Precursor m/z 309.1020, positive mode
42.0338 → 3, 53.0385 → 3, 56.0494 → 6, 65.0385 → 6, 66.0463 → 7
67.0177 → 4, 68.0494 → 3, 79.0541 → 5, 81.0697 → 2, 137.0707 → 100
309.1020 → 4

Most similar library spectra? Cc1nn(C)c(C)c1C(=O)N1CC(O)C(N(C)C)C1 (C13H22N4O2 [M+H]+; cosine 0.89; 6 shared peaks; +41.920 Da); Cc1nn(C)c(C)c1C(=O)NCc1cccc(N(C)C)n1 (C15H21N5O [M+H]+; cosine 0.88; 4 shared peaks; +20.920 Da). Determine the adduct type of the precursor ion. [M+H]+. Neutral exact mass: 308.0943. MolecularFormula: C13H16N4O3S. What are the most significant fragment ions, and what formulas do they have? 137.0707 C7H9N2O+; 56.0494 C3H6N+; 42.0338 C2H4N+. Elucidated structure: O=C(O)c1csc(CCNC(=O)c2c(C)nn(C)c2C)n1. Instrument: Orbitrap ID-X, MSn scans merged into one pseudo-MS2. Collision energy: merged NCE 15/20/40/60.
